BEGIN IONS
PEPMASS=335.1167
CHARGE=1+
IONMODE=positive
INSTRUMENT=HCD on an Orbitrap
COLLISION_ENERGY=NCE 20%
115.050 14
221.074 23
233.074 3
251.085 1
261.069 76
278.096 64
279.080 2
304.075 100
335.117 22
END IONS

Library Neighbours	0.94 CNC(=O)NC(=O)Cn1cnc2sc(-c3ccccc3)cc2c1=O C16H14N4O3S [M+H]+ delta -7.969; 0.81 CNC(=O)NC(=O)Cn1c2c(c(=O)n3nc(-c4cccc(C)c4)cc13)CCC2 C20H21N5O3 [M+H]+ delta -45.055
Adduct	[M+H]+
Neutral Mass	334.1100
Formula	C15H18N4O3S
Rdbe	9
Groups	amide, imide, urea, thiophene, pyrimidine
Smiles	CNC(=O)NC(=O)Cn1cnc2sc3c(c2c1=O)CCCCC3
